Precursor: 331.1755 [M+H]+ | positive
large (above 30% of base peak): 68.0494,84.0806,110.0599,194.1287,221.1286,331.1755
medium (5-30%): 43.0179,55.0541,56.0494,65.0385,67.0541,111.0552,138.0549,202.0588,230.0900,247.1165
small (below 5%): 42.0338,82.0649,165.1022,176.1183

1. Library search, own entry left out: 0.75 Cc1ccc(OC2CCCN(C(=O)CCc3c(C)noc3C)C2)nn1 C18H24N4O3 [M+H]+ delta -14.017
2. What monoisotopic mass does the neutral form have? 330.1692
3. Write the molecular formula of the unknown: C17H22N4O3
4. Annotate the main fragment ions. 221.1286 C12H17N2O2+, 194.1287 C10H16N3O+, 111.0552 C5H7N2O+, 110.0599 C6H8NO+, 84.0806 C5H10N+, 68.0494 C4H6N+, 56.0494 C3H6N+, 55.0541 C4H7+
5. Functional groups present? amide; pyrrolidine
6. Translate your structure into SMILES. Cc1ccc(OCC2CCN(C(=O)Cc3c(C)noc3C)C2)nn1
7. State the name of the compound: 2-(3,5-dimethyl-1,2-oxazol-4-yl)-1-(3-{[(6-methylpyridazin-3-yl)oxy]methyl}pyrrolidin-1-yl)ethan-1-one
8. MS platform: Orbitrap ID-X, MSn scans merged into one pseudo-MS2
9. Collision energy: merged NCE 20/30/40/45/60
